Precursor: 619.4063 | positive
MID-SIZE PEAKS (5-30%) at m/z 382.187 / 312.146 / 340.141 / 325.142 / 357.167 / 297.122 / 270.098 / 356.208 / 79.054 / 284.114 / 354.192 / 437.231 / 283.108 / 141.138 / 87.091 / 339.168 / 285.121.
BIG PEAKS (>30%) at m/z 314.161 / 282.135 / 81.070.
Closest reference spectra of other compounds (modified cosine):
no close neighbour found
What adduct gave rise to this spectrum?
[M+H]+
Neutral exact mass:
618.4006
Which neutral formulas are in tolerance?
C25H56ClFN8O6 (-0.8 ppm), C34H50N8O3 (-2.5 ppm), C31H51FN8O4 (-4.4 ppm); 125 CHNOPSFCl formulas within 5 ppm
State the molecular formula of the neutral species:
C34H50N8O3
Class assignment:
Organoheterocyclic compounds > Pteridines and derivatives
Report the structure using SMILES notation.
CCC1C(=O)N(C)c2cnc(Nc3ccc(C(=O)NC4CCC(N5CCN(CC6CC6)CC5)CC4)cc3OC)nc2N1C(C)C
Library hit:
Volasertib
Instrument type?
Orbitrap ID-X
Energy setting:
NCE 60
